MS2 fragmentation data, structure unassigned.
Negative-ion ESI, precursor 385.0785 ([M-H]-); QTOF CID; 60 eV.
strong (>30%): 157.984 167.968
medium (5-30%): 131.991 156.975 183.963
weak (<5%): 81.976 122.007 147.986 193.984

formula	C20H19ClN2O2S
smiles	O=C1Nc2cc(Cl)ccc2SC1CC(=O)N(Cc1ccccc1)C1CC1
name	N-benzyl-2-(6-chloro-3-oxo-3,4-dihydro-2H-1,4-benzothiazin-2-yl)-N-cyclopropylacetamide
